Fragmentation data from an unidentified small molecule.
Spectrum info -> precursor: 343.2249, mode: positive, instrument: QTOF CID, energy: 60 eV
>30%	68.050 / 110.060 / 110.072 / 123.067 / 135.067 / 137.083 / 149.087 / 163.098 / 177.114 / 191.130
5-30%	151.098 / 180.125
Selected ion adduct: [M+H]+
Best-fit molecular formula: C18H26N6O
Proposed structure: Cc1noc(C)c1CN1CCN(c2cc(NCC3CC3)ncn2)CC1
